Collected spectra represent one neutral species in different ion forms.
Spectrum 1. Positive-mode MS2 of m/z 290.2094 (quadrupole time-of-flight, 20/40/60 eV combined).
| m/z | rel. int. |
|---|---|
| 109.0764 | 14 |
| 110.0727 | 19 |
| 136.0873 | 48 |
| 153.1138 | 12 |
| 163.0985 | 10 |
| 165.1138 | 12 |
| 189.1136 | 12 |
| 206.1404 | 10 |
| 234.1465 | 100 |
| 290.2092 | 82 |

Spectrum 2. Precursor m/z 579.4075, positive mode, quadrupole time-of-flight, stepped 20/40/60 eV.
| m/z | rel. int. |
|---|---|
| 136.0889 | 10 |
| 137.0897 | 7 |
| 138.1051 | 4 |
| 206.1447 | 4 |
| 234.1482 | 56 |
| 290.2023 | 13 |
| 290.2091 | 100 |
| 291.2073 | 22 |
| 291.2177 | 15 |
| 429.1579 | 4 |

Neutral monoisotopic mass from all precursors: 289.2021 from 290.2094 as [M+H]+, 289.2001 from 579.4075 as [2M+H]+.
Chemical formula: C14H23N7. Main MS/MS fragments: from the [2M+H]+ precursor, 290.2091 C14H24N7+, 234.1482 C10H16N7+, 138.1051 C7H12N3+, 136.0889 C7H10N3+. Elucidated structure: C1Cc2nc(C)nn2CC1NCc1cn(C(C)(C)C)nn1.
